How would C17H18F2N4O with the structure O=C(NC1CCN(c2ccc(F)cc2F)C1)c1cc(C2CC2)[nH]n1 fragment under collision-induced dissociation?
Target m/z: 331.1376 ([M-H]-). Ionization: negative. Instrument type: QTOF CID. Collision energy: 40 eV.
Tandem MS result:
107.0619 100 C6H7N2-
128.0310 35 C6H4F2N-
203.0634 10 C11H8FN2O-
190.0989 10 C10H12N3O-
331.1372 9 C17H17F2N4O-
223.0686 6 C11H9F2N2O-
65.0154 5
134.0410 4 C8H5FN-
150.0683 4 C7H8N3O-
108.0253 4 C6H3FN-
202.0992 3 C11H12N3O-
149.0727 3 C8H9N2O-
